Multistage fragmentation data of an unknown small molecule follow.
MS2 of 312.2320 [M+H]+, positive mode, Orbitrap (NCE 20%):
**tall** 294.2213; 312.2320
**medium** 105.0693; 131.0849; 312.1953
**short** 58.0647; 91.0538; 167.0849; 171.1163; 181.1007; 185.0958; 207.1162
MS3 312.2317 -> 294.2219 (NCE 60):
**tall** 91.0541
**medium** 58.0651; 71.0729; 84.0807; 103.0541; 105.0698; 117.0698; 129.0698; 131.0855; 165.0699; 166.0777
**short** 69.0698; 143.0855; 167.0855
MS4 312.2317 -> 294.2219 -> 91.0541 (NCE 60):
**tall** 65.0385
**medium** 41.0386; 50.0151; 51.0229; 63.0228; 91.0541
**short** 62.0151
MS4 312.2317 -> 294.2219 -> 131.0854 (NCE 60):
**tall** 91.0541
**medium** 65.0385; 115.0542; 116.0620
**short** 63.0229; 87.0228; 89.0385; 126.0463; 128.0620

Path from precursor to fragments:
C21H30NO+ -(H2O)-> C21H28N+ -(C14H21N)-> C7H7+
C21H30NO+ -(H2O)-> C21H28N+ -(C11H17N)-> C10H11+
1. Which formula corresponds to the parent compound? C21H29NO
2. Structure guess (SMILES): CN(C)CCCC(C)(O)C(Cc1ccccc1)c1ccccc1
